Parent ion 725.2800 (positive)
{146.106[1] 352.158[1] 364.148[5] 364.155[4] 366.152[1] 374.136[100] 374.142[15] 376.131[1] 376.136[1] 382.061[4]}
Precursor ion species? [2M+Na]+
Molecular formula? C21H21NO4
Annotated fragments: 374.136 C21H21NNaO4+
Which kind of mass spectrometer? Bruker timsTOF Pro 2
Energy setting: 40 eV
Collision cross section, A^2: 264.1
